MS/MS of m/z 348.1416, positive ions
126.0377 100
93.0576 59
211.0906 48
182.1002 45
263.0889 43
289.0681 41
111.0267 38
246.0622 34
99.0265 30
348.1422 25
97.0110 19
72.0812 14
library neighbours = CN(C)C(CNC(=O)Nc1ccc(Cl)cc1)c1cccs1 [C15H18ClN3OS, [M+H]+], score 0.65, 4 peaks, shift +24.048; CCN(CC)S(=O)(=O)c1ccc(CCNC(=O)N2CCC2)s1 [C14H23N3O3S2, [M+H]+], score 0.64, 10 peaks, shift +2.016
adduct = [M+H]+
formula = C14H25N3O3S2
fragments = 289.0681 C11H17N2O3S2+, 263.0889 C10H19N2O2S2+, 246.0622 C10H16NO2S2+, 211.0906 C10H15N2OS+, 126.0377 C6H8NS+, 111.0267 C6H7S+, 99.0265 C5H7S+, 97.0110 C5H5S+
name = 1-{2-[5-(diethylsulfamoyl)thiophen-2-yl]ethyl}-3-(propan-2-yl)urea
smiles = s1c(CCNC(=O)NC(C)C)ccc1S(=O)(=O)N(CC)CC
instrument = Bruker timsTOF Pro 2
collision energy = 20/40/60 eV combined
ccs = 173.9
